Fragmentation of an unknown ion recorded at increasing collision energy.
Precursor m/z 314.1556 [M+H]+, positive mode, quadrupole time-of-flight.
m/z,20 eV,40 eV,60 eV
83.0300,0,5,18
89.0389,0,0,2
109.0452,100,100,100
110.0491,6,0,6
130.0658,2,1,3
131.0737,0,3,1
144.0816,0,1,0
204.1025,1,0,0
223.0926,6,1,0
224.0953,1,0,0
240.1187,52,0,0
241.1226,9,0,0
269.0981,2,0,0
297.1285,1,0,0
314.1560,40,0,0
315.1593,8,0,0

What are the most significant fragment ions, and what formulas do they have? 240.1187 C16H15FN+; 109.0452 C7H6F+. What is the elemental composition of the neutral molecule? C19H20FNO2. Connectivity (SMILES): CCOC(=O)C1(NCc2ccc(F)cc2)Cc2ccccc2C1.
